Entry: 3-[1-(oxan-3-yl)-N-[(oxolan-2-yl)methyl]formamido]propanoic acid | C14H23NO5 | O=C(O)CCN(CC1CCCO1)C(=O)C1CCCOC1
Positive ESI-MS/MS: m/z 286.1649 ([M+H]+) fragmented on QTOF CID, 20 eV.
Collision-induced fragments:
85.0648 6 C5H9O+
113.0598 5 C6H9O2+
114.0919 13 C6H12NO+
156.1027 8 C8H14NO2+
174.1133 100 C8H16NO3+
268.1550 10 C14H22NO4+
286.1656 90 C14H24NO5+
Collision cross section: 161.1
